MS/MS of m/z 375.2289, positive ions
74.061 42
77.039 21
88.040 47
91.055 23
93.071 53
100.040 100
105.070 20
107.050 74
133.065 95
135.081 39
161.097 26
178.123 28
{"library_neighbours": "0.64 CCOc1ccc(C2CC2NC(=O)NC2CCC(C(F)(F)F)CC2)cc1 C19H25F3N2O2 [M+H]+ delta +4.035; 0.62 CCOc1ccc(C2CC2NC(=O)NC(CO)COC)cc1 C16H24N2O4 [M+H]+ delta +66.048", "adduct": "[M+H]+", "formula": "C21H30N2O4", "fragments": "178.123 C11H16NO+, 135.081 C9H11O+, 133.065 C9H9O+, 107.050 C7H7O+, 100.040 C4H6NO2+, 93.071 C7H9+, 88.040 C3H6NO2+, 74.061 C3H8NO+", "diagnostic_ions": "91.055 = benzyl/tropylium, 77.039 = phenyl", "groups": "urea; benzene ring", "smiles": "CCOc1ccc(C2CC2NC(=O)N2CCOC3(CCOCC3)CC2)cc1", "name": "N-[(1R,2S)-2-(4-ethoxyphenyl)cyclopropyl]-3,7-dioxa-10-azaspiro[5.6]dodecane-10-carboxamide", "instrument": "Bruker timsTOF Pro 2", "collision_energy": "40 eV", "ccs": "204.4"}
